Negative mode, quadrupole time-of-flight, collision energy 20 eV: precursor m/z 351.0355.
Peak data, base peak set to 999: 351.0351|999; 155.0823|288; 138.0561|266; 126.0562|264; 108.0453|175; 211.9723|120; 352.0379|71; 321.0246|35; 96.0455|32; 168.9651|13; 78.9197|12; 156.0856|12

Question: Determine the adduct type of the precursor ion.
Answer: [M-H]-
Question: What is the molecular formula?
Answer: C15H17BrN2O3
Question: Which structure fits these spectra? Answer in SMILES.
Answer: O=C1COC2(CCN(C(=O)Cc3ccccc3Br)CC2)N1
